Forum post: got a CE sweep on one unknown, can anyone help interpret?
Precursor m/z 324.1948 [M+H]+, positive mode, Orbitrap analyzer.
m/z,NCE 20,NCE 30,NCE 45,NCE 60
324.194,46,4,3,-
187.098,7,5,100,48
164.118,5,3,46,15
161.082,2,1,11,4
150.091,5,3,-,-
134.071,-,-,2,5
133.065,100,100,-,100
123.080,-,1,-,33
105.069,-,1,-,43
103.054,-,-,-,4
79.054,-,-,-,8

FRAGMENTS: 187.098 C12H13NO+; 164.118 C11H16O+; 161.082 C10H11NO+; 133.065 C9H9O+; 105.069 C8H9+
FORMULA: C21H25NO2
SMILES: Cc1cc(C)cc(C(=O)NCC2(c3ccccc3)CCOCC2)c1
